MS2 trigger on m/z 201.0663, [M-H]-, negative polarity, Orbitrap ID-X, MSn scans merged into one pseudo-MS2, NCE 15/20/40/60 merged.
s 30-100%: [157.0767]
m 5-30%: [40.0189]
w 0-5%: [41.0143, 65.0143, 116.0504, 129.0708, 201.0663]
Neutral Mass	202.0742
Candidate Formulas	C8H14ClF3 (-0.2 ppm), C6H11ClN6 (+1.0 ppm), C6H10F4N2O (+3.2 ppm), C11H10N2O2 (-3.2 ppm)
Formula	C11H10N2O2
Fragments	157.0767 C10H9N2-, 65.0143 C3HN2-
Smiles	Cc1ccccc1-c1cc(C(=O)O)[nH]n1
Name	3-(2-methylphenyl)-1H-pyrazole-5-carboxylic acid
